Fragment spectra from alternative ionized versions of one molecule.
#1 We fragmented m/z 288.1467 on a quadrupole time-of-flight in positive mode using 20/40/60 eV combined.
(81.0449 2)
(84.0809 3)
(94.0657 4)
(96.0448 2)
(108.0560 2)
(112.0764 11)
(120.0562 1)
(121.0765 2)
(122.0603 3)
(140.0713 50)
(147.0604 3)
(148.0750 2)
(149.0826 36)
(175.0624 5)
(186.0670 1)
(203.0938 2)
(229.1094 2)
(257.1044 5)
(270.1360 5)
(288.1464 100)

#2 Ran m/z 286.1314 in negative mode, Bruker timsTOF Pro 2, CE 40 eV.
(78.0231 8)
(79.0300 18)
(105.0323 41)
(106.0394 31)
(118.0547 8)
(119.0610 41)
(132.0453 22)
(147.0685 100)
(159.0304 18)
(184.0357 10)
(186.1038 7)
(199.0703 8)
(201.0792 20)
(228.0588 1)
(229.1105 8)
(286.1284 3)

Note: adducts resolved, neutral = 287.1394 from 288.1467 as [M+H]+; 287.1387 from 286.1314 as [M-H]-.
Formula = C14H17N5O2
Fragments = from the [M-H]- precursor, 201.0792 C10H9N4O-; 159.0304 C7H3N4O-; 147.0685 C7H7N4-; 79.0300 C4H3N2-; 78.0231 C4H2N2-
Smiles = Cc1n[nH]c2ncc(NC(=O)C3CCN(C)C(=O)C3)cc12
